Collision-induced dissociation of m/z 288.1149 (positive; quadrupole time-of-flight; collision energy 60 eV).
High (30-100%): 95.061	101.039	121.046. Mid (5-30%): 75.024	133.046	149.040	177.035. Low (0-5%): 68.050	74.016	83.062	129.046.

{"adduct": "[M+H]+", "fragments": "177.035 C10H6FO2+; 149.040 C9H6FO+; 133.046 C9H6F+; 121.046 C8H6F+; 83.062 C4H7N2+", "formula": "C15H14FN3O2", "smiles": "Cc1c(C(=O)NCc2cnn(C)c2)oc2c(F)cccc12"}
